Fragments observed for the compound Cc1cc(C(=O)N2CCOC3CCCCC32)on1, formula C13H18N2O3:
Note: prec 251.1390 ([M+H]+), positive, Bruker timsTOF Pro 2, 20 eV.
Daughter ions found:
153.066/100, 251.140/86, 171.077/44, 81.070/23, 154.050/15, 183.076/13, 110.024/9, 82.029/9, 109.040/4, 124.113/3, 72.044/3, 233.130/2
CCS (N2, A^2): 155.1
